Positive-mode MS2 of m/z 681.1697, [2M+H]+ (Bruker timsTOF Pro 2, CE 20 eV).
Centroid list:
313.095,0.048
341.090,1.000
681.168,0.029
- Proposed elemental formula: C11H15F3N4O3S
